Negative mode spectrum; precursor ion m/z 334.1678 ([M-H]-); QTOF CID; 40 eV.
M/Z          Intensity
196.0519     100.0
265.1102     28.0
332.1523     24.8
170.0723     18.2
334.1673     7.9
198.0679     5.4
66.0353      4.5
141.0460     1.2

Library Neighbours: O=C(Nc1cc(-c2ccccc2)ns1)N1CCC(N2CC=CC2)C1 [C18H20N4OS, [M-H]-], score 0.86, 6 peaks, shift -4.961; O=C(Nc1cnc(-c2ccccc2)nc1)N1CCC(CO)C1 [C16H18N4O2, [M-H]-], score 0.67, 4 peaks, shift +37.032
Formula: C19H21N5O
Fragments: 265.1102 C15H13N4O-, 198.0679 C11H8N3O-, 196.0519 C11H6N3O-, 170.0723 C10H8N3-, 66.0353 C4H4N-
Rdbe: 12
Groups: tertiary amine, urea, benzene ring, pyrrolidine, pyrimidine
Smiles: O=C(Nc1cnc(-c2ccccc2)nc1)N1CCC(N2CC=CC2)C1
